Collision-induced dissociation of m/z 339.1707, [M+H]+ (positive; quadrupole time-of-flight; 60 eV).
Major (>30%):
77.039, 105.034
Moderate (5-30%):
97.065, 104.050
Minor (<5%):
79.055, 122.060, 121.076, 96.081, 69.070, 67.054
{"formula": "C20H22N2O3", "groups": "amide; benzene ring", "name": "N-{4-[(phenylformamido)methyl]oxan-4-yl}benzamide", "smiles": "C(=O)(NCC1(NC(=O)c2ccccc2)CCOCC1)c1ccccc1"}
